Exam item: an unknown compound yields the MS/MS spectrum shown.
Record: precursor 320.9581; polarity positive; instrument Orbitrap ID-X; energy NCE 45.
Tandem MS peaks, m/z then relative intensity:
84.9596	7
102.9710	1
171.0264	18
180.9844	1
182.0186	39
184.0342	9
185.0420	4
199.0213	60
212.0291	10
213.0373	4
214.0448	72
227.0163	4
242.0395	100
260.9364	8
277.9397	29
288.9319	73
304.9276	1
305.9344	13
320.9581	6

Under [M+H]+, neutral M equals 320.9581 - 1.0073 = 319.9508 Da.
Allowing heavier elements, C14H9BrO2S fits at +0.5 ppm (RDBE 10).
Annotated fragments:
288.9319 C13H6BrOS+, loss of methanol (CH4O)
242.0395 C14H10O2S+, loss of a bromine radical (Br)
214.0448 C13H10OS+, loss of CBrO
199.0213 C12H7OS+, loss of C2H3BrO
182.0186 C12H6S+, loss of C2H4BrO2
Solution: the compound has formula C14H9BrO2S and SMILES COc1cc2ccccc2c(=O)c2cc(Br)sc12.
